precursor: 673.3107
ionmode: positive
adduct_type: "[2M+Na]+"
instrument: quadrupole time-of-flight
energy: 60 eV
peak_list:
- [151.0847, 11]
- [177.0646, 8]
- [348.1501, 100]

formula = C16H21F2N3O2
smiles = CCC(NC(=O)NC1CCCCNC1=O)c1cc(F)ccc1F
name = 3-[1-(2,5-difluorophenyl)propyl]-1-(2-oxoazepan-3-yl)urea
